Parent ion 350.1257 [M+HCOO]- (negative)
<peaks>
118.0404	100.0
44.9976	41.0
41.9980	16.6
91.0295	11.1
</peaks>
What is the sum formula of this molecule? C17H15N5O
Major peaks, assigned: 41.9980 CNO-
Sum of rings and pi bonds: 13
Putative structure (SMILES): O=C(NCCc1c[nH]c2ccccc12)c1ccc2nccn2n1
Compound: N-[2-(1H-indol-3-yl)ethyl]imidazo[1,2-b]pyridazine-6-carboxamide
Instrument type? Orbitrap ID-X
Which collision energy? NCE 60
